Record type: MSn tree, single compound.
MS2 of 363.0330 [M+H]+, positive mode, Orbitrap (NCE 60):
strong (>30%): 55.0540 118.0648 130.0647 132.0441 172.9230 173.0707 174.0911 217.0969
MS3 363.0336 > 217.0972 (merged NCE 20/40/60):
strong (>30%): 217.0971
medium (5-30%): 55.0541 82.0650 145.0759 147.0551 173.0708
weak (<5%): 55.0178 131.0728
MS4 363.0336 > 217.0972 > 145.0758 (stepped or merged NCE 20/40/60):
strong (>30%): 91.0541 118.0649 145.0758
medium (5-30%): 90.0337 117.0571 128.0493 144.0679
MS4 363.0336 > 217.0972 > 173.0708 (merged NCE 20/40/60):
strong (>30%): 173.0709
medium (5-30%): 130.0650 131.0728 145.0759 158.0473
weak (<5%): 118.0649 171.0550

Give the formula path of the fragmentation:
C16H16BrN2O3+ -(C4H3BrO)-> C12H13N2O2+ -(C3H4O2)-> C9H9N2+
C16H16BrN2O3+ -(C4H3BrO)-> C12H13N2O2+ -(C2H4O)-> C10H9N2O+
{"formula": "C16H15BrN2O3", "smiles": "c1cc(Br)oc1C(=O)Nc1cccc(N2CCCCC2=O)c1"}
